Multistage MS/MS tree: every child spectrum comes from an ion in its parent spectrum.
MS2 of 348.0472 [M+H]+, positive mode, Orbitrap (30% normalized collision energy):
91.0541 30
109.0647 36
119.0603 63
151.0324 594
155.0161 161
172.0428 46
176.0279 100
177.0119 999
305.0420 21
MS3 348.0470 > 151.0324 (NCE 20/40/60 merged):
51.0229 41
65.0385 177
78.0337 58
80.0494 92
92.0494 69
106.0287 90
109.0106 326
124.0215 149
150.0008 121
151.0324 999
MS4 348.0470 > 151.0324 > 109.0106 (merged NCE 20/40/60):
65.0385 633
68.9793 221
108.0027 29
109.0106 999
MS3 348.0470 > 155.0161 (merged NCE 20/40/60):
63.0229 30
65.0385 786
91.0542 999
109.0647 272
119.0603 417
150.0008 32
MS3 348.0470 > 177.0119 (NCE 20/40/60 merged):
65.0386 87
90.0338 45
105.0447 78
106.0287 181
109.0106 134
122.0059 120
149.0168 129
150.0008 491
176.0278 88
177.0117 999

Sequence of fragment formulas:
C15H14N3O3S2+ -(C8H7NO3S)-> C7H7N2S+ -(CH2N2)-> C6H5S+
C15H14N3O3S2+ -(C8H7N3OS)-> C7H7O2S+
C15H14N3O3S2+ -(C7H9NO2S)-> C8H5N2OS+
Formula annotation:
C15H13N3O3S2
Q: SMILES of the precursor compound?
Cc1ccc(S(=O)(=O)NC(=O)Nc2nc3ccccc3s2)cc1
